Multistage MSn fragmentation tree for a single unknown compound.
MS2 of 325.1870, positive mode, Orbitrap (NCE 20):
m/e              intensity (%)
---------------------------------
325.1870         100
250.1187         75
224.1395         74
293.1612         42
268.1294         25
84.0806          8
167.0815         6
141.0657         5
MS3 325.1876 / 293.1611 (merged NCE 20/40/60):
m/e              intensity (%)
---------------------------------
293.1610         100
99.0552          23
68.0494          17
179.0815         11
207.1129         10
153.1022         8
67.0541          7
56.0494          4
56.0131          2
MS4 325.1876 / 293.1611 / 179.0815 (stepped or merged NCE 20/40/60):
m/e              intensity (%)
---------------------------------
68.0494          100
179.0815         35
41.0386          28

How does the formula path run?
C15H25N4O4+, minus CH4O gives C14H21N4O3+, minus C5H10N2O gives C9H11N2O2+
1. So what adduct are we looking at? [M+H]+
2. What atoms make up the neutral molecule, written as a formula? C15H24N4O4
3. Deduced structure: COCCNC(=O)N1CCC(N2CC(=O)N(C3CC3)C2=O)CC1
